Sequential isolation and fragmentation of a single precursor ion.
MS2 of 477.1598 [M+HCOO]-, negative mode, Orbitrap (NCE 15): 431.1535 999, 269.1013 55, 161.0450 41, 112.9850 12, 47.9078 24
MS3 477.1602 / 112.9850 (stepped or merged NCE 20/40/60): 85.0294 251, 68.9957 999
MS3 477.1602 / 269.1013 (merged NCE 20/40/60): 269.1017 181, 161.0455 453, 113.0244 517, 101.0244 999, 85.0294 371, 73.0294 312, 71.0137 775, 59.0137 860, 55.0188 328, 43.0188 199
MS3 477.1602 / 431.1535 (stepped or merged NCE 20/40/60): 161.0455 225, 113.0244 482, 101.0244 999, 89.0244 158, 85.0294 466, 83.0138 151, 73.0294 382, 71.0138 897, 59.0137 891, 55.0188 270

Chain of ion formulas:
C20H29O13-, minus C7H12O7 gives C13H17O6-
C20H29O13-, minus CH2O2 gives C19H27O11-
What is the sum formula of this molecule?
C19H28O11
Likely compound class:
Organooxygen compounds / Carbohydrates and carbohydrate conjugates
Which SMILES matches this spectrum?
OCC1OC(OCC2OC(OCc3ccccc3)C(O)C(O)C2O)C(O)C(O)C1O
What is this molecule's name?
Benzyl gentiobioside
